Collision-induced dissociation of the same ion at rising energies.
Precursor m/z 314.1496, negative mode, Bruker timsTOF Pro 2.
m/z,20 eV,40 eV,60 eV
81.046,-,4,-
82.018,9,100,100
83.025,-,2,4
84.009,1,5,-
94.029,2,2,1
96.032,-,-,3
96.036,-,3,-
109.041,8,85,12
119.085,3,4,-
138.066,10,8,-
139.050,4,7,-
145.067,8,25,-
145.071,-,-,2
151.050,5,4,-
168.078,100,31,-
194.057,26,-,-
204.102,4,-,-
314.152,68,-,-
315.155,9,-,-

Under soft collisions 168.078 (C7H10N3O2-) leads; under hard collisions 82.018 (C3H2N2O-) leads.
{"adduct": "[M-H]-", "fragments": "194.057 C8H8N3O3-, 168.078 C7H10N3O2-, 145.067 C10H9O-, 109.041 C5H5N2O-, 82.018 C3H2N2O-", "formula": "C17H21N3O3", "smiles": "Cc1ccc(C)c(CC(=O)NC2COCC2Oc2cn[nH]c2)c1"}
